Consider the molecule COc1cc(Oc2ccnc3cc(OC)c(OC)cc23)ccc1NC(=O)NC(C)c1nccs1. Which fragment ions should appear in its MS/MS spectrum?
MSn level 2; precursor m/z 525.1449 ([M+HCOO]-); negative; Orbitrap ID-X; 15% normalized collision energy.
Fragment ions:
above 30% of base peak: 479.138, 325.118
5-30%: 153.013
